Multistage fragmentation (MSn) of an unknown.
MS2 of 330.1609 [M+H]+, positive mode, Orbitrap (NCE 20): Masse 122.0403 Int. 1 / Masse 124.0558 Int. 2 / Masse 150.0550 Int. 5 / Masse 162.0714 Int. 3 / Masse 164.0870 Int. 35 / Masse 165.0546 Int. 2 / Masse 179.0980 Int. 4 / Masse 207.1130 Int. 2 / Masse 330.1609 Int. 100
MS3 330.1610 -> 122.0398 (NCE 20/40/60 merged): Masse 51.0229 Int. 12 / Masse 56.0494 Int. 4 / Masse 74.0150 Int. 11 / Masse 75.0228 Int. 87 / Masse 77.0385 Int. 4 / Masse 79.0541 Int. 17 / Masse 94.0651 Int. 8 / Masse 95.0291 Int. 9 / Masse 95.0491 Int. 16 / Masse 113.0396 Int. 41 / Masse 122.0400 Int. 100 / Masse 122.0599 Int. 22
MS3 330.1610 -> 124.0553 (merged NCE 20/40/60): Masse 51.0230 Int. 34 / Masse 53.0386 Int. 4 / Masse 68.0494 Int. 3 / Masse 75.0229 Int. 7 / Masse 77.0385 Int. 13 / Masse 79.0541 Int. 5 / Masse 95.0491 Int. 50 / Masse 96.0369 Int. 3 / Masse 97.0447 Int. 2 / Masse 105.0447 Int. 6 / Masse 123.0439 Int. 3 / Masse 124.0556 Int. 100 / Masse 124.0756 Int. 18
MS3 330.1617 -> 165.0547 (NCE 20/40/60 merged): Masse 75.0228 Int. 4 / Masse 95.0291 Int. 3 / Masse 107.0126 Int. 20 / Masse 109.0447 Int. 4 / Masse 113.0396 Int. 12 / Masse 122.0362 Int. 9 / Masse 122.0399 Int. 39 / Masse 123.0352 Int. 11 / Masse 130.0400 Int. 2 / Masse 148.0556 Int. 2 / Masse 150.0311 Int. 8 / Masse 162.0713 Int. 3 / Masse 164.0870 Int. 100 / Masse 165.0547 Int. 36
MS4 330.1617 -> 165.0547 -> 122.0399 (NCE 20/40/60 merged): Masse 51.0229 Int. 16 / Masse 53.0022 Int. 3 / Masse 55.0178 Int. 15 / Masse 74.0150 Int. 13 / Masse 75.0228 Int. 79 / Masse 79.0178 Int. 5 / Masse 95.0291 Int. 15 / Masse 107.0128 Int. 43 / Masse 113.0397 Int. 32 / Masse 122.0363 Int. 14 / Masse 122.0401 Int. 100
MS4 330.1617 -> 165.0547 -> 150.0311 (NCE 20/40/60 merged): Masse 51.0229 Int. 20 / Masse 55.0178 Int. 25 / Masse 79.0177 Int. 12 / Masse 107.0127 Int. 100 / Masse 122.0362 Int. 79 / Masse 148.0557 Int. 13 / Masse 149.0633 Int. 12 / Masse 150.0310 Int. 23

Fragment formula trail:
C18H21FN3O2+ -(C11H16N2O2)-> C7H5FN+
C18H21FN3O2+ -(C11H14N2O2)-> C7H7FN+
Formula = C18H20FN3O2
Smiles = CCc1cc(C(=O)NC2CCN(c3ccccc3F)C2)cc(=O)[nH]1
